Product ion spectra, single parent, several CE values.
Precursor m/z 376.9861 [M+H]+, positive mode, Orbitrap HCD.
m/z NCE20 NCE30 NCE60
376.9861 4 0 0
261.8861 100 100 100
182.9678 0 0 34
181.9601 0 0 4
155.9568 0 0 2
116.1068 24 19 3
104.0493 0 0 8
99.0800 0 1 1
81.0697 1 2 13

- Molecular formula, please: C13H18Br2N2O
- State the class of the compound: Phenylmethylamines
- Can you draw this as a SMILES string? c1(Br)cc(Br)cc(CNC2CCC(O)CC2)c1N
